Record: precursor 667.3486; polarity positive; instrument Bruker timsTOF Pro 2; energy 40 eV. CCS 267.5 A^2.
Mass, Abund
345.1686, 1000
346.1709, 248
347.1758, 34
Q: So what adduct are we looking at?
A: [2M+Na]+
Q: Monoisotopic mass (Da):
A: 322.1794
Q: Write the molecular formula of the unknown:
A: C19H22N4O
Q: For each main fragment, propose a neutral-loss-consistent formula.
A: 345.1686 C19H22N4NaO+
